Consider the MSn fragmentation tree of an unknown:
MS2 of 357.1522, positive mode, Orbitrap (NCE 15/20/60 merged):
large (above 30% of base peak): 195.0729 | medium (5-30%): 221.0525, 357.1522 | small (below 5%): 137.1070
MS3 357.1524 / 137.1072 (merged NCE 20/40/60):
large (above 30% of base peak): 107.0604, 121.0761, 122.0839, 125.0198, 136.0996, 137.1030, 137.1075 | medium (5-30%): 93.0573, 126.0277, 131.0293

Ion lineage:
C19H19F2N4O+, minus C11H6F2N2O gives C8H13N2+
1. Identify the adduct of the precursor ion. [M+H]+
2. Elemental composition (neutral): C19H18F2N4O
3. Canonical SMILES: c1(NC(=O)Nc2ccc(N(C)C)cc2)cc(C)nc2c(F)cc(F)cc12
